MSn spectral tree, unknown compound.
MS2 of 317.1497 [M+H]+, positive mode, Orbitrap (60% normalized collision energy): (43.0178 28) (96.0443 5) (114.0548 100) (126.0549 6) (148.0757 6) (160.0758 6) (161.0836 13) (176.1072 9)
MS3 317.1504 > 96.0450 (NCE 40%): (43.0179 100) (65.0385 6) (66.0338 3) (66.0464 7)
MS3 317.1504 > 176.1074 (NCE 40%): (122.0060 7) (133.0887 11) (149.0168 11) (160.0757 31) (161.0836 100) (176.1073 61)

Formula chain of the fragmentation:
C17H21N2O4+ -(C12H15NO3)-> C5H6NO+
C17H21N2O4+ -(C6H7NO3)-> C11H14NO+
Q: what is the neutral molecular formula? C17H20N2O4
SMILES: COc1cccc2c1N(C(=O)COCc1cc(C)on1)CCC2
